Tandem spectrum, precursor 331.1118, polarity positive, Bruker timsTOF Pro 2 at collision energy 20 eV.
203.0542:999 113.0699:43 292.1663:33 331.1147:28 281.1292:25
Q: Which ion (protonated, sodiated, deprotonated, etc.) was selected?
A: [M+H]+
Q: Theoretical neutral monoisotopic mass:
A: 330.1038
Q: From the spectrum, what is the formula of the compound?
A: C17H18N2O3S
Q: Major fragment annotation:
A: 203.0542 C12H11OS+, 113.0699 C5H9N2O+
Q: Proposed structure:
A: COc1ccc(-c2ccc(CNC(=O)C3CCC(=O)N3)s2)cc1
